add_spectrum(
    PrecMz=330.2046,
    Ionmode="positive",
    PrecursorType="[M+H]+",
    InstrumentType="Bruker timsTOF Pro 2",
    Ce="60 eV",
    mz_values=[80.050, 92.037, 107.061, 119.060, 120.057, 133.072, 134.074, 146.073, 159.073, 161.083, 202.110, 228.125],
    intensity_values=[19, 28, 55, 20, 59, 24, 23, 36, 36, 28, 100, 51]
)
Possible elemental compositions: C15H28ClN5O (-2.8 ppm), C16H23N7O (+2.8 ppm), C13H27N7OS (-7.5 ppm); 23 CHNOPSFCl formulas within 10 ppm. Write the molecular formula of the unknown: C16H23N7O. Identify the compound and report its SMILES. CCNC(=O)CN1CCN(c2ccc(-n3ccc(C)n3)nn2)CC1.
